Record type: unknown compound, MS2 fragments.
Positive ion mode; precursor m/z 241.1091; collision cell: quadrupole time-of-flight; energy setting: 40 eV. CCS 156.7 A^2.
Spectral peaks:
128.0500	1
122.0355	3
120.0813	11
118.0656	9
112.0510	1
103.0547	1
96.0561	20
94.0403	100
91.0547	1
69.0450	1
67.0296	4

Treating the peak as [M+H]+ leaves a neutral of 241.1091 - 1.0073 = 240.1018 Da.
Formula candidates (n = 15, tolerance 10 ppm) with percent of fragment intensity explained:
C10H13FN4O2 -1.8 ppm, 99%
C13H12N4O +3.0 ppm, 100%
C11H17N2O2P -3.9 ppm, 99%
C12H17ClN2O -4.7 ppm, 99%
Consensus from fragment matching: C13H12N4O (+3.0 ppm error, RDBE 10).
Product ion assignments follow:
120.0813 C8H10N+, loss of C5H3N3O
118.0656 C8H8N+, loss of C5H5N3O
96.0561 C4H6N3+, loss of C9H7NO
94.0403 C4H4N3+, loss of C9H9NO
Portions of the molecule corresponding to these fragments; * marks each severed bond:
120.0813 *N1CCc2ccccc21
118.0656 *N1CCc2ccccc21
96.0561 *c1nccnc1N
94.0403 *c1nccnc1N
In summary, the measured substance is Nc1nccnc1C(=O)N1CCc2ccccc21, of composition C13H12N4O.
